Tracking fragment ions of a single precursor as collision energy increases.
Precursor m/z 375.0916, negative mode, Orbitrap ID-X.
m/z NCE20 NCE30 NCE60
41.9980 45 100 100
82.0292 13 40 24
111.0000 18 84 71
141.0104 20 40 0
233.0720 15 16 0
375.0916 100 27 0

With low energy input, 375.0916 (C19H17ClFN2O3-) is the prominent product ion; with high energy input, 41.9980 (CNO-) is.
Question: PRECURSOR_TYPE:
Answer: [M-H]-
Question: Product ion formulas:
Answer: 82.0292 C4H4NO-, 41.9980 CNO-
Question: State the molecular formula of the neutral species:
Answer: C19H18ClFN2O3
Question: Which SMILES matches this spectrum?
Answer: COc1ccc(Cl)cc1C(=O)NCC1CC(=O)N(c2ccc(F)cc2)C1
